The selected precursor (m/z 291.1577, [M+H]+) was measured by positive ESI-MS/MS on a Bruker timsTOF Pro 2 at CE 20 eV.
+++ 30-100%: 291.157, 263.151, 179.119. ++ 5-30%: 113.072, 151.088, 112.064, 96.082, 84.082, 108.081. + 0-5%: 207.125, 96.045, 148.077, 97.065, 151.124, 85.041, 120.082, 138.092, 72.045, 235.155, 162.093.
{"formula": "C13H18N6O2", "smiles": "Cn1nncc1CC(=O)NC1CCCC1Oc1cn[nH]c1"}
